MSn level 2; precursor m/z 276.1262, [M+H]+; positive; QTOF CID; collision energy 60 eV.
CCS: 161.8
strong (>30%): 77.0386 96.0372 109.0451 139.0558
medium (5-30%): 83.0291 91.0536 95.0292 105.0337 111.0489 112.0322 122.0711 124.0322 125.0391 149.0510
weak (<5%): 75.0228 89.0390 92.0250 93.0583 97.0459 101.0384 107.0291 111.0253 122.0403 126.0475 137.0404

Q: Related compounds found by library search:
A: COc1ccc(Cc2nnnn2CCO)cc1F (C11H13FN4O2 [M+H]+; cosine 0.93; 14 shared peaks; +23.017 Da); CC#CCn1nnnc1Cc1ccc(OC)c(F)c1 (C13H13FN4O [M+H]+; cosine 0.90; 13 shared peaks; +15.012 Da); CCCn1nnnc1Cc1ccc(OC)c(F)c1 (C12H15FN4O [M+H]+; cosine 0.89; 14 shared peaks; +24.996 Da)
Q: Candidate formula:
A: C13H14FN5O
Q: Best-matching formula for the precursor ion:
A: C13H15FN5O+
Q: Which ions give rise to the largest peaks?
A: 139.0558 C8H8FO+; 109.0451 C7H6F+; 105.0337 C7H5O+; 96.0372 C6H5F+; 77.0386 C6H5+
Q: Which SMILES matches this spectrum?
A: COc1ccc(Cc2nnnn2CCCC#N)cc1F
